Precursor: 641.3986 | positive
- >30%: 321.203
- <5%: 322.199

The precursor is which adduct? [2M+H]+
What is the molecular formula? C15H24N6O2
Can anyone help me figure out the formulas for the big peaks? 321.203 C15H25N6O2+
Instrument: Bruker timsTOF Pro 2
Energy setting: 20 eV
Collision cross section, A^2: 252.0
